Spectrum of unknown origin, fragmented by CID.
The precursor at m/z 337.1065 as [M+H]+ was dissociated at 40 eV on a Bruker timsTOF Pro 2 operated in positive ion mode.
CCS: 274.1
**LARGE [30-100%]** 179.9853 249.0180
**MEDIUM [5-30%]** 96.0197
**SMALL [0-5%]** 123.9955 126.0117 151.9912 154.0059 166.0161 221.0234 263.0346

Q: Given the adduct [M+H]+, what is the neutral mass? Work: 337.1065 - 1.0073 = 336.0992 Da.
92 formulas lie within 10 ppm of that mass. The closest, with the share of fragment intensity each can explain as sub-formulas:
C15H17ClN4O3 +0.9 ppm, 98%
C11H18FN4O5P -2.0 ppm, 100%
C13H13FN6O4 +3.0 ppm, 100%
C13H16N6O3S -3.7 ppm, 100%
C15H17ClN4O3 and C13H13FN6O4 tie on the fragments. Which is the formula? C15H17ClN4O3 (+0.9 ppm, RDBE 9).
With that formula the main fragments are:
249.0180 C10H6ClN4O2+, loss of C5H12O
179.9853 C8H3ClNO2+, loss of C7H15N3O
154.0059 C7H5ClNO+, loss of C8H13N3O2
96.0197 C3H2N3O+, loss of C12H16ClNO2
Our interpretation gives methyl 5-(1-tert-butyl-1H-1,2,4-triazole-3-amido)-2-chlorobenzoate (C15H17ClN4O3): COC(=O)c1cc(NC(=O)c2ncn(C(C)(C)C)n2)ccc1Cl
